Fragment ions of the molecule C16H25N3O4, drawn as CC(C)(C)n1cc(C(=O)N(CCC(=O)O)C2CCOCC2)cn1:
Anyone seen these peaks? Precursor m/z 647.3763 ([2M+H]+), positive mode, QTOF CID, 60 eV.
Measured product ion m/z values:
(95.025,1.00) "C4H3N2O+"
(114.092,0.06) "C6H12NO+"
(151.088,0.88) "C8H11N2O+"
(156.101,0.06) "C8H14NO2+"
Ion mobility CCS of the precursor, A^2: 251.7
